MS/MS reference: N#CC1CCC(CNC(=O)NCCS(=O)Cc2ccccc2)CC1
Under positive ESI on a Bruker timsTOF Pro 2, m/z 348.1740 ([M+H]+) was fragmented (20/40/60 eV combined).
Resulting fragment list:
tall (>30%): [91.055 [C7H7+]; 184.080 [C9H14NOS+]; 208.145 [C11H18N3O+]]
medium (5-30%): [87.056 [C3H7N2O+]; 139.123 [C8H15N2+]; 167.053 [C9H11OS+]]
CCS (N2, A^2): 180.2
